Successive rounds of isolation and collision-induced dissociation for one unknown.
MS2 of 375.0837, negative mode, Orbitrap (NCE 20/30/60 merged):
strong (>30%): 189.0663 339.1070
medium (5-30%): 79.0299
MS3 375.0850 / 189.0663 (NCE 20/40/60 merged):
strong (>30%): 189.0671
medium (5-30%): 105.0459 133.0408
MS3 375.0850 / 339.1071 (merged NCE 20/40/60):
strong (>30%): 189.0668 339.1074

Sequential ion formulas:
C15H15ClF3N4O2-, minus ClH gives C15H14F3N4O2-
1. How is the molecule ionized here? [M+Cl]-
2. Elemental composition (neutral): C15H15F3N4O2
3. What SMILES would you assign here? CCC(=O)Nc1ccc(NC(=O)c2cc(C(F)(F)F)nn2C)cc1
